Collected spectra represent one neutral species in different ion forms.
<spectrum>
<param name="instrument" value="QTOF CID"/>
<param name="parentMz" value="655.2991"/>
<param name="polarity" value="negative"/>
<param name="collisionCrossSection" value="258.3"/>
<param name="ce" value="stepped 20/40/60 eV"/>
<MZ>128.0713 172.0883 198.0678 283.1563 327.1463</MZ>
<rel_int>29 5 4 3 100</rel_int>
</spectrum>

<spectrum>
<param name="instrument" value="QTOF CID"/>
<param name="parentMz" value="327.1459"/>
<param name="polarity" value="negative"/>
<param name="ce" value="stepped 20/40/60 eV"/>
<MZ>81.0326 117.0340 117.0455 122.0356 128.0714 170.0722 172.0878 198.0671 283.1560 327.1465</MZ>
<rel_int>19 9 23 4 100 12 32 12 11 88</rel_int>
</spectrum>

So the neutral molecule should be 328.1532 from 655.2991 as [2M-H]-, 328.1532 from 327.1459 as [M-H]-.
- Formula: C17H20N4O3
- Fragmentation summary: from the [M-H]- precursor, 283.1560 C16H19N4O-; 198.0671 C11H8N3O-; 172.0878 C10H10N3-; 170.0722 C10H8N3-; 128.0714 C6H10NO2-
- SMILES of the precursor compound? O=C(O)C1CCCN(C(=O)CCc2nncn2-c2ccccc2)C1
- Name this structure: 1-[3-(4-phenyl-4H-1,2,4-triazol-3-yl)propanoyl]piperidine-3-carboxylic acid
